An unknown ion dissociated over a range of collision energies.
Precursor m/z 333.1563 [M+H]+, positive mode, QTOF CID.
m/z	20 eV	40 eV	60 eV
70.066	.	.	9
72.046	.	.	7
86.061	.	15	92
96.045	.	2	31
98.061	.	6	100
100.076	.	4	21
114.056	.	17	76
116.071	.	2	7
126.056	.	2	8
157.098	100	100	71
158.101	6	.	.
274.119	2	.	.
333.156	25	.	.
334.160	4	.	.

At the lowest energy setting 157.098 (C7H13N2O2+) is the base peak; at the highest, 98.061 (C5H8NO+) is.
Q: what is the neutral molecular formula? C16H20N4O4
Putative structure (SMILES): CNC(=O)C1CN(Cc2nnc(-c3ccccc3OC)o2)CCO1
